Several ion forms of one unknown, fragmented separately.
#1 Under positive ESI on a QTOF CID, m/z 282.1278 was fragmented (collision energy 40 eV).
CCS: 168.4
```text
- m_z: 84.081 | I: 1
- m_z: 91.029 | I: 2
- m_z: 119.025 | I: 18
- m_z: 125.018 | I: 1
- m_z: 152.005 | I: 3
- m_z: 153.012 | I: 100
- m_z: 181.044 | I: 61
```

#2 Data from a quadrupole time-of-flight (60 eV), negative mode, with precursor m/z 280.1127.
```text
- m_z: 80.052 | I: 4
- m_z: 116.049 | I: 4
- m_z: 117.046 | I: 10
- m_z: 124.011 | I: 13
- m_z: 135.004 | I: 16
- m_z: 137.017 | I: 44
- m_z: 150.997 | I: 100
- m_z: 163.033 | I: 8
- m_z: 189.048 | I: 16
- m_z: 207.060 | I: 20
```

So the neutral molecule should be 281.1205 from 282.1278 as [M+H]+; 281.1200 from 280.1127 as [M-H]-.
1. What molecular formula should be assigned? C13H19N3O2S
2. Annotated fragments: from the [M-H]- precursor, 207.060 C10H11N2OS-; 150.997 C6H3N2OS-; 135.004 C6H3N2S-; 124.011 C5H4N2S-; 80.052 C5H6N-
3. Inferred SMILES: CCSc1ccc(NC(=O)N2CCCC(O)C2)cn1
